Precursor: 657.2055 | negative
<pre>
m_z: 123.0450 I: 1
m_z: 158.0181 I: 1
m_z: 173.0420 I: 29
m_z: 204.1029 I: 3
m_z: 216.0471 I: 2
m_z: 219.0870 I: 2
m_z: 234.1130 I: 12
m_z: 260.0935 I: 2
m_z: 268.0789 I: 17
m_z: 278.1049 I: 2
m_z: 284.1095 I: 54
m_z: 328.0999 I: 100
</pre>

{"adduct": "[2M-H]-", "formula": "C15H17F2NO5", "fragments": "328.0999 C15H16F2NO5-; 268.0789 C13H12F2NO3-; 234.1130 C13H16NO3-; 173.0420 C8H7F2O2-", "rdbe": "7", "smiles": "c1c(C(=O)N2CCC(C(=O)O)CC2)ccc(OC(F)F)c1OC", "instrument": "Bruker timsTOF Pro 2", "collision_energy": "60 eV", "ccs": "244.9"}
